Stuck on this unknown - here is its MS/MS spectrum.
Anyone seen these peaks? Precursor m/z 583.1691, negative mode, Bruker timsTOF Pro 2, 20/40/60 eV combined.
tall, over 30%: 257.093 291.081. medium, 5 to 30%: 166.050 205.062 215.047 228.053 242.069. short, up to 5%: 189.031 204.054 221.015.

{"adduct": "[2M-H]-", "neutral_mass": "292.0882", "precursor_ion": "C28H31N4O6S2-", "fragments": "291.081 C14H15N2O3S-, 166.050 C8H8NO3-", "formula": "C14H16N2O3S", "rdbe": "8", "groups": "amide; phenol; benzene ring; thiazole", "smiles": "CCc1cnc(CN(C)C(=O)c2cc(O)cc(O)c2)s1"}
